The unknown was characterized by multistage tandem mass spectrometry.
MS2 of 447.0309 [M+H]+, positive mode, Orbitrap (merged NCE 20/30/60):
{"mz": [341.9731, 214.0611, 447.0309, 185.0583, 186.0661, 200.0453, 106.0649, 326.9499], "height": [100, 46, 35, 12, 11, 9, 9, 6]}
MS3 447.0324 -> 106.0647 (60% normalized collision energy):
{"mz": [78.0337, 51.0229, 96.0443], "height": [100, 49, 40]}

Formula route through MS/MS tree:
C18H16IN4O2+ -(C11H8IN3O2)-> C7H8N+
1. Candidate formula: C18H15IN4O2
2. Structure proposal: COc1cc2c(cc1I)ncc1[nH]c(=O)n(C(C)c3ccccn3)c12
